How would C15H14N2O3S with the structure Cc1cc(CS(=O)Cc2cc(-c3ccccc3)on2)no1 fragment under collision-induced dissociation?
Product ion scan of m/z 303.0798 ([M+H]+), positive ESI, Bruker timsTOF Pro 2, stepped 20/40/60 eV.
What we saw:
Large (above 30% of base peak)	97.053 105.034 130.066 131.050 159.069
Medium (5-30%)	77.039 82.029 102.047 103.055 115.055 128.017 144.012 158.061 190.033 206.028 285.069
CCS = 166.8
